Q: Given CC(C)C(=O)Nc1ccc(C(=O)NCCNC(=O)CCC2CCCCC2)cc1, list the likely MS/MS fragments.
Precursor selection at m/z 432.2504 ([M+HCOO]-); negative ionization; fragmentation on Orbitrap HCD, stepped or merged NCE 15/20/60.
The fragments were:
Strong: 162.091 [C10H12NO-], 248.139 [C13H18N3O2-], 386.245
Medium: 41.998 [CNO-], 154.123 [C9H16NO-], 231.113 [C13H15N2O2-]
Weak: 44.998, 205.097 [C11H13N2O2-]
